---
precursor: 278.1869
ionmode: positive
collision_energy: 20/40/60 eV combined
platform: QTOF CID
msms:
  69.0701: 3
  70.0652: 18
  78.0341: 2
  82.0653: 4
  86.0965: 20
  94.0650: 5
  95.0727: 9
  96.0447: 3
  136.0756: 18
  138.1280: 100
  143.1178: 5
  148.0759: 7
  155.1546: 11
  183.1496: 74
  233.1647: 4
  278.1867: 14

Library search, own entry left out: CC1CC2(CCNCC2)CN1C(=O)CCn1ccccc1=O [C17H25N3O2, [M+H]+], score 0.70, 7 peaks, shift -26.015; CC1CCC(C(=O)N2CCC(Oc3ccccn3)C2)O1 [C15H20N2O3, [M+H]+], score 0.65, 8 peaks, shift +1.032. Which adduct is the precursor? [M+H]+. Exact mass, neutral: 277.1790. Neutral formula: C15H23N3O2. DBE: 6. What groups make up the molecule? amide, tertiary amine, pyridine, pyrrolidine. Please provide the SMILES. N1(C(CCCC)C(N)=O)CCC(Oc2ccccn2)C1.
